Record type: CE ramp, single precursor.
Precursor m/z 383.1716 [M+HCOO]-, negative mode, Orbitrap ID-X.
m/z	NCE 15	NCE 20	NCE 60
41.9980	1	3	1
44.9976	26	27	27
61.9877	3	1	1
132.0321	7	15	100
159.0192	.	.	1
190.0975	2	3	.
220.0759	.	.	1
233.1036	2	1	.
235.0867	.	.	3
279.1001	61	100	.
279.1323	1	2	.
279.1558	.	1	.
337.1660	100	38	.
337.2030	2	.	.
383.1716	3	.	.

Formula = C19H22N4O2
Smiles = N(CCc1ccccc1)C(=O)Nc1ccc2onc(CN(C)C)c2c1
